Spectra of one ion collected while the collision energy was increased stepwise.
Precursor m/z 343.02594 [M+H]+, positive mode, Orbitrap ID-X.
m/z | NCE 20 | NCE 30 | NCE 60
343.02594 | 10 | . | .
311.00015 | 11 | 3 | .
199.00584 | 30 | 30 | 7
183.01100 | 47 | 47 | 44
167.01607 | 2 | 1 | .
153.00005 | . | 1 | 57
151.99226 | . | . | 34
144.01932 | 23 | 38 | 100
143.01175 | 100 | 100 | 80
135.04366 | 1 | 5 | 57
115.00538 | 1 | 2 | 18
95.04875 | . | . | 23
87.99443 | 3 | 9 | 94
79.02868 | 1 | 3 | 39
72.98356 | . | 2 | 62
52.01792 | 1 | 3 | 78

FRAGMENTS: 311.00015 C11H8ClN4O3S+, 183.01100 C8H7O3S+, 143.01175 C4H4ClN4+, 135.04366 C8H7O2+, 115.00538 C4H4ClN2+, 95.04875 C6H7O+, 79.02868 C4H3N2+
FORMULA: C12H11ClN4O4S
SMILES: COC(=O)c1ccccc1S(=O)(=O)NNc1ccc(Cl)nn1
